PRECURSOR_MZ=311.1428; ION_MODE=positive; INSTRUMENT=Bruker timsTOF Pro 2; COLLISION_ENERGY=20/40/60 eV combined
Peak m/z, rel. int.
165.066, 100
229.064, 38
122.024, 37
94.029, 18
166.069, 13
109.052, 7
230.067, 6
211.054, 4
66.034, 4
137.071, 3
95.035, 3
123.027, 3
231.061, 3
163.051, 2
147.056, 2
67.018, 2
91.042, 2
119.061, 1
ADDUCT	[M+H]+
FORMULA	C15H22N2O3S
SMILES	c1(C(=O)NCCS(C)=O)ccnc(OC2CCCCC2)c1
